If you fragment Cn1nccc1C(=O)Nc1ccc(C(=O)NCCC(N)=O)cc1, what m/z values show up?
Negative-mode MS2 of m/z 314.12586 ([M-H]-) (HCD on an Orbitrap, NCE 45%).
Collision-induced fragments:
abundant:
161.03479	41.99801 [CNO-]	54.03434 [C3H4N-]	81.04516 [C4H5N2-]
less abundant:
243.08814 [C12H11N4O2-]	58.02929 [C2H4NO-]
low abundance:
255.08846 [C13H11N4O2-]
